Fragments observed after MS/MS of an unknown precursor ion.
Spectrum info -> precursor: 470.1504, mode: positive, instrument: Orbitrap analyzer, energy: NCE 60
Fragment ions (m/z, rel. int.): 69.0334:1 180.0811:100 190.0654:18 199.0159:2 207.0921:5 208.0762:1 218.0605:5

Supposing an [M+H]+ ion, M works out to 470.1504 - 1.0073 = 469.1431 Da.
5 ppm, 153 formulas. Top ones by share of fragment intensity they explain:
C19H24FN5O6S 0.0 ppm, 100%
C23H24F4NO3P +0.3 ppm, 100%
C17H18F3N9O4 -0.6 ppm, 100%
C23H25ClN5O2P -0.7 ppm, 100%
C22H20F5N3O3 +1.4 ppm, 100%
Fragment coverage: C22H20F5N3O3 equals C17H18F3N9O4. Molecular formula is C22H20F5N3O3 (+1.4 ppm, RDBE 12).
Proposed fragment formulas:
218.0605 C15H8NO+, loss of C7H13F5N2O2
207.0921 C14H11N2+, loss of C8H10F5NO3
190.0654 C14H8N+, loss of C8H13F5N2O3
180.0811 C13H10N+, loss of C9H11F5N2O3
Is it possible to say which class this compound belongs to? Organoheterocyclic compounds > Benzazepines > Dibenzazepines
Spectrum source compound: FC(F)(F)C(F)(F)CNC(=O)C(C)(C)C(=O)NC1C(=O)Nc2ccccc2-c2ccccc21, C22H20F5N3O3.
